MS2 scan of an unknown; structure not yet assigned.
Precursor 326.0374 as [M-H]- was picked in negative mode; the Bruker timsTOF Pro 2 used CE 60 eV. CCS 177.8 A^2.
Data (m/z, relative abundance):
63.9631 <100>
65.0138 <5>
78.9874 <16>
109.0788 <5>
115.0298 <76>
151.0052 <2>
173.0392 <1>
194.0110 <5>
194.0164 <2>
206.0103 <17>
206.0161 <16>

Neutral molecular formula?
C13H14ClN3O3S
Substructures:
sulfone, benzene ring, aryl chloride
Can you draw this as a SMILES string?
O=S1(=O)CCC(CNc2nc(-c3cccc(Cl)c3)no2)C1
